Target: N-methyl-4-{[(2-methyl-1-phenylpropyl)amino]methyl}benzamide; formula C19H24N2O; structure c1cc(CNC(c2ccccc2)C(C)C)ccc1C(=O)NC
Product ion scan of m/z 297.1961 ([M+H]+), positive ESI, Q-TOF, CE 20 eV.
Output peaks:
91.0550 <1.00>, 105.0697 <0.21>, 133.1019 <1.00>, 136.0768 <0.06>, 148.0772 <0.13>, 165.1032 <0.98>
